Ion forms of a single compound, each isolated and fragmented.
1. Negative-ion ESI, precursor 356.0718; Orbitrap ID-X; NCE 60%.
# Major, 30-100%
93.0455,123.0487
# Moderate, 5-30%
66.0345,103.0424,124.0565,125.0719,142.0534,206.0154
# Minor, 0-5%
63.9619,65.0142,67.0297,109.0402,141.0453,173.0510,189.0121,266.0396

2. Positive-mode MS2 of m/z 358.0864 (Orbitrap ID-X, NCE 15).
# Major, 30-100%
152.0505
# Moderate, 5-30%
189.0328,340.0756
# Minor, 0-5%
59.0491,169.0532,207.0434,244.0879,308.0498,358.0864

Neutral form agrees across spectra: 357.0791 from 356.0718 as [M-H]-, 357.0791 from 358.0864 as [M+H]+.
Question: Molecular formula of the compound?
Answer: C14H16FN3O5S
Question: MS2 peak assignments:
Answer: from the [M-H]- precursor, 125.0719 C6H9N2O-, 124.0565 C7H7FN-, 103.0424 C7H5N-, 93.0455 C5H5N2-, 66.0345 C4H4N-
Question: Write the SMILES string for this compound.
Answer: COCCn1cc(S(=O)(=O)Nc2c(F)ccc(C)c2C(=O)O)cn1
Question: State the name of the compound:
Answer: 3-fluoro-2-[1-(2-methoxyethyl)-1H-pyrazole-4-sulfonamido]-6-methylbenzoic acid
